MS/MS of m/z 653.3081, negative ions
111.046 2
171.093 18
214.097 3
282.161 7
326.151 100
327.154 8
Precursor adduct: [2M-H]-
So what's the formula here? C18H21N3O3
double_bond_equivalents: 10
Substructure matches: carboxylic acid, amide, benzene ring, pyrazole
Putative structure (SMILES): Cc1cc(C)n(-c2ccc(C(=O)NC3CCC(C(=O)O)C3)cc2)n1
What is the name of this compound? 3-[4-(3,5-dimethyl-1H-pyrazol-1-yl)benzamido]cyclopentane-1-carboxylic acid
Which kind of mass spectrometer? Bruker timsTOF Pro 2
CE: 60 eV
CCS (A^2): 259.2
